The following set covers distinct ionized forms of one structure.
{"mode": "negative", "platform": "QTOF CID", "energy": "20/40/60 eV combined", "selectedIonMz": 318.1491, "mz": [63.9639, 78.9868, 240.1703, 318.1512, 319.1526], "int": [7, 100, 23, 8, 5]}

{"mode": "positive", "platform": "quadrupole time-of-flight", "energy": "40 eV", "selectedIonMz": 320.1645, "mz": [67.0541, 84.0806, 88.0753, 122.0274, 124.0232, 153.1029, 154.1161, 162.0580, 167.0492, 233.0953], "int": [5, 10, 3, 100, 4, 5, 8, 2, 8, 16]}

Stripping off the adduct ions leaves 319.1564 from 318.1491 as [M-H]-, 319.1572 from 320.1645 as [M+H]+.
- What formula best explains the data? C13H25N3O4S
- MS2 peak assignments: from the [M+H]+ precursor, 233.0953 C9H17N2O3S+, 153.1029 C8H13N2O+, 122.0274 C3H8NO2S+, 84.0806 C5H10N+, 67.0541 C5H7+
- Propose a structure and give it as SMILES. CN(CC(=O)NC1CCCC1N1CCC(O)C1)S(C)(=O)=O
